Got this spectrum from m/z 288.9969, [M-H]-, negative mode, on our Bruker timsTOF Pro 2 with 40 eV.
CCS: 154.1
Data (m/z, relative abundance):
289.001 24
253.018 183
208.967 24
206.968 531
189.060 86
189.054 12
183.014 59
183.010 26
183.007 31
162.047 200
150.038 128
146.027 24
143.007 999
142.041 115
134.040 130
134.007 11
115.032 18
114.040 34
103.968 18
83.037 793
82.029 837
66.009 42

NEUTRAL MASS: 290.0041
PRECURSOR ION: C9H7ClFN4O2S-
FRAGMENTS: 143.007 C7H5ClF-; 83.037 C2H3N4-; 66.009 C2N3-
FORMULA: C9H8ClFN4O2S
RDBE: 7
GROUPS: aniline nitrogen, sulfonamide, benzene ring, aryl fluoride, aryl chloride
SMILES: Cc1cc(S(=O)(=O)Nc2nnc[nH]2)c(Cl)cc1F
